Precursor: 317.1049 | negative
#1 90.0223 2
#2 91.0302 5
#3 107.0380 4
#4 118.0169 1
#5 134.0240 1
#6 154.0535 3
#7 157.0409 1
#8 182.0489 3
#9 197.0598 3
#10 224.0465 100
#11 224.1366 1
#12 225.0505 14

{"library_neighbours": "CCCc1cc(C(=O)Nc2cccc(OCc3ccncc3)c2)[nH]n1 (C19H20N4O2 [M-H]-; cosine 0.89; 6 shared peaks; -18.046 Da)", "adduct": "[M-H]-", "neutral_mass": "318.1117", "formula": "C18H14N4O2", "smiles": "N#Cc1c[nH]c(C(=O)Nc2cccc(OCc3ccncc3)c2)c1", "instrument": "Bruker timsTOF Pro 2", "collision_energy": "40 eV", "ccs": "183.4"}
